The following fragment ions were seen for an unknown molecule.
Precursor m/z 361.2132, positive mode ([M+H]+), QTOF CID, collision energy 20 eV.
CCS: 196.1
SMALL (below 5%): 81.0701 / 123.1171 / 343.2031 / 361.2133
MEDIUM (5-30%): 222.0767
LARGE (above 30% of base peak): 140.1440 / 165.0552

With [M+H]+ as the ion type, we get M = 361.2132 - 1.0073 = 360.2059.
Of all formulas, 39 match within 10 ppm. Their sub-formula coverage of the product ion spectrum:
C15H31F3N2O2S +0.2 ppm, 98%
C13H28N8O2S +0.9 ppm, 100%
C20H28N2O4 +2.8 ppm, 100%
C18H30F2N2OS +3.4 ppm, 100%
Fragment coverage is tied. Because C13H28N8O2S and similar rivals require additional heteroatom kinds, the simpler C20H28N2O4 is chosen (+2.8 ppm; RDBE 8).
Product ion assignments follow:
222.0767 C11H12NO4+, loss of C9H17N
165.0552 C9H9O3+, loss of C11H20N2O
140.1440 C9H18N+, loss of C11H11NO4
Pretty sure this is COc1ccc(C(=O)NCC(=O)N2CCCC2C2CCCC2)cc1OC - formula checks out as C20H28N2O4.
